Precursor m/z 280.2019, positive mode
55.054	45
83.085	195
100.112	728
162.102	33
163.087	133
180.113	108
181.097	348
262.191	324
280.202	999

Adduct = [M+H]+
Candidate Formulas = C15H25N3O2 (-0.2 ppm), C8H25N9S (-2.6 ppm), C10H26ClN7 (+2.9 ppm), C12H26FN3O3 (-4.3 ppm)
Formula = C15H25N3O2
Fragments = 262.191 C15H24N3O+, 180.113 C9H14N3O+, 163.087 C9H11N2O+, 100.112 C6H14N+, 83.085 C6H11+
Groups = amide; alcohol; pyrazole
Smiles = CCC(C)C(CO)NC(=O)c1n[nH]c2c1CCCCC2
Instrument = Orbitrap ID-X
Collision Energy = 20% (normalized)
